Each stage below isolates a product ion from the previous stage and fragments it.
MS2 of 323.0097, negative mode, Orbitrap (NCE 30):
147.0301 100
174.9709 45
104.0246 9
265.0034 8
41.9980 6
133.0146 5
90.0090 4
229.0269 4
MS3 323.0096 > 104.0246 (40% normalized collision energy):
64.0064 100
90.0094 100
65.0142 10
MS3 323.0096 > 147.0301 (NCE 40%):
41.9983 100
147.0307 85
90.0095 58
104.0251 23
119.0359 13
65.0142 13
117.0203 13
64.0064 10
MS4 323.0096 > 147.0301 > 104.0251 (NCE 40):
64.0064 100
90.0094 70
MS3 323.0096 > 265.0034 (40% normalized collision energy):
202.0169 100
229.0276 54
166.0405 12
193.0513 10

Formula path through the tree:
C13H9Cl2N4O2- -(C8H7Cl2NO2)-> C5H2N3-
C13H9Cl2N4O2- -(C7H6Cl2O)-> C6H3N4O- -(CHNO)-> C5H2N3-
C13H9Cl2N4O2- -(C2H2O2)-> C11H7Cl2N4-
ADDUCT: [M-H]-
FORMULA: C13H10Cl2N4O2
SMILES: c1(Cl)cc(C)c(OCC(=O)Nc2[nH]ncc2C#N)c(Cl)c1
